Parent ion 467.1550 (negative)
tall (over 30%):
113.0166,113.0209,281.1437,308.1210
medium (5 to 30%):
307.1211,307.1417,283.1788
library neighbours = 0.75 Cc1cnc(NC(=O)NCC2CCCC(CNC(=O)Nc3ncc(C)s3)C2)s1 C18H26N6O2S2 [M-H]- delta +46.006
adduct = [M+HCOO]-
candidate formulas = C18H26N6O2S2 (+2.2 ppm), C13H26F3N4O6P (+6.1 ppm), C18H29F2N2O3PS (-8.7 ppm); 192 CHNOPSFCl formulas within 10 ppm
formula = C18H26N6O2S2
fragments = 281.1437 C13H21N4OS-, 113.0166 C4H5N2S-
smiles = C(NC(=O)Nc1nc(C)cs1)C1CCCC(CNC(=O)Nc2nc(C)cs2)C1
instrument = Bruker timsTOF Pro 2
collision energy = 40 eV
ccs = 219.1
